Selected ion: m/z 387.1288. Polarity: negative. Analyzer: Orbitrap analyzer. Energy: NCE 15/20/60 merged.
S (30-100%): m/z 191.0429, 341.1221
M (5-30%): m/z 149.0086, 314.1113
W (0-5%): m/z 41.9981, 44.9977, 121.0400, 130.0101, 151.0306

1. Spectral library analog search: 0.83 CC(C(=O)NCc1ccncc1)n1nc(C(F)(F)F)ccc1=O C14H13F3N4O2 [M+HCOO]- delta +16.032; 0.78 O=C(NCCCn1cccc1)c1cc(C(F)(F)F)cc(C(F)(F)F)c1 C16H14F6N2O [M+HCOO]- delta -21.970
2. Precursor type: [M+HCOO]-
3. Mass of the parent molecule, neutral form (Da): 342.1304
4. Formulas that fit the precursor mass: C15H17F3N4O2 (+0.7 ppm), C10H20F6N4S (-2.0 ppm), C10H18ClF3N8 (+3.2 ppm); 35 CHNOPSFCl formulas within 5 ppm
5. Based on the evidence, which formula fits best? C15H17F3N4O2
6. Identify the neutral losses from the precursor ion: CH2O2 (formic acid from the adduct) to 341.1221
7. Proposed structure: CC(C(=O)NC1(C#N)CCCCC1)n1nc(C(F)(F)F)ccc1=O
